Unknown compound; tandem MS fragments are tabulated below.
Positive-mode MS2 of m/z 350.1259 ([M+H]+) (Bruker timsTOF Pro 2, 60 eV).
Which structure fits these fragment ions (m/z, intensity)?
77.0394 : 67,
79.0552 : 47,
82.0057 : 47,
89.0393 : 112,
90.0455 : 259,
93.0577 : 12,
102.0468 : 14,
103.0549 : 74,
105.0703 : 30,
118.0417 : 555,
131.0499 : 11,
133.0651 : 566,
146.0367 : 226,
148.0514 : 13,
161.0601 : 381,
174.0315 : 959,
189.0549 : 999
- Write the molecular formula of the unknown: C18H15N5O3
- Structure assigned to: 5-methoxy-2-methyl-N-[3-(1H-1,2,3,4-tetrazol-5-yl)phenyl]-1-benzofuran-3-carboxamide
- Any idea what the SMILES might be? COc1ccc2oc(C)c(C(=O)Nc3cccc(-c4nnn[nH]4)c3)c2c1
